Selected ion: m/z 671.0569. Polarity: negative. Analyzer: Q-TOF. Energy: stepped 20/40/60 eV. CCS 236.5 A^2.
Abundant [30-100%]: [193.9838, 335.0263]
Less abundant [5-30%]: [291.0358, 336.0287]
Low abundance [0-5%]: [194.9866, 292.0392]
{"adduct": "[2M-H]-", "formula": "C15H13ClN2O3S", "smiles": "c1cc(Cl)cc(-c2nc(C(=O)N3CCC(C(=O)O)C3)cs2)c1"}
